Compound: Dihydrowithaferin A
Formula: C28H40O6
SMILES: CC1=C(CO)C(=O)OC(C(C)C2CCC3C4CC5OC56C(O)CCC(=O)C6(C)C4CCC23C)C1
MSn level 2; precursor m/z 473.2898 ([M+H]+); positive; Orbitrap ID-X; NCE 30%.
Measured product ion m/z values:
95.049 999 C6H7O+
67.054 836 C5H7+
283.169 790 C19H23O2+
301.180 392 C19H25O3+
265.158 343 C19H21O+
255.174 176 C18H23O+
145.101 139 C11H13+
147.116 97 C11H15+
